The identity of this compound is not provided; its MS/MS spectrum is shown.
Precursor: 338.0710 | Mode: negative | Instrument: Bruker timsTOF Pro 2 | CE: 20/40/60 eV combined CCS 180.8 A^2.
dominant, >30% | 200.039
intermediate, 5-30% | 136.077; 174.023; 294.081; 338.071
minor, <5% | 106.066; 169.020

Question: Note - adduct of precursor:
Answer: [M-H]-
Question: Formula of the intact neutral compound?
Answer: C15H17NO6S
Question: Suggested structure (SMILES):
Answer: COCc1cc(C(=O)O)cc(S(=O)(=O)NCc2ccoc2C)c1
Question: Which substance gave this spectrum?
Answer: 3-(methoxymethyl)-5-{[(2-methylfuran-3-yl)methyl]sulfamoyl}benzoic acid
